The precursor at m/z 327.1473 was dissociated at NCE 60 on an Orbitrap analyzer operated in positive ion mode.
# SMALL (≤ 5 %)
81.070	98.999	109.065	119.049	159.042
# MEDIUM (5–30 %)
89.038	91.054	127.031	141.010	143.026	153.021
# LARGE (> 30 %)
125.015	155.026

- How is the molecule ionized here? [M+H]+
- State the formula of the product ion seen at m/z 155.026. C8H8ClO+
- Name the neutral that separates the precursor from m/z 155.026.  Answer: C8H16N2O2
- Composition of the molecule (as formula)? C16H23ClN2O3
- RDBE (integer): 6
- Can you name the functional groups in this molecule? methoxy; urea; benzene ring; aryl chloride
- Please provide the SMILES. COc1ccc(Cl)cc1CN(C)C(=O)NC1CCCOCC1
